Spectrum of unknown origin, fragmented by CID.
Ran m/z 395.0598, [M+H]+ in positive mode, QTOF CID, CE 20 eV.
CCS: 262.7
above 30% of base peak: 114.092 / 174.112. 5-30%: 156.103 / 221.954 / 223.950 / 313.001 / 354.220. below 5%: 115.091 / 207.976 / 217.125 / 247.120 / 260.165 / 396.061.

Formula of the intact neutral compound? C17H19BrN2O4. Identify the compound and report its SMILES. O=C(O)CCN(C(=O)c1cc2cc(Br)ccc2[nH]1)C1CCOCC1.
